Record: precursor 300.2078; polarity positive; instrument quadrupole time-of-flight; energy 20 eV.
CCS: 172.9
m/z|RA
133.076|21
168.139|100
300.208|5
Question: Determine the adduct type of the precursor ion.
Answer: [M+H]+
Question: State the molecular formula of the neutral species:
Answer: C18H25N3O
Question: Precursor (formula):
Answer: C18H26N3O+
Question: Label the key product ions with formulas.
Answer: 168.139 C10H18NO+; 133.076 C8H9N2+
Question: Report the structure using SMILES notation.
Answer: C=CCCC(O)CN1CCCC1c1nc2ccccc2n1C
Question: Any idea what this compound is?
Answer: 1-[2-(1-methyl-1H-1,3-benzodiazol-2-yl)pyrrolidin-1-yl]hex-5-en-2-ol
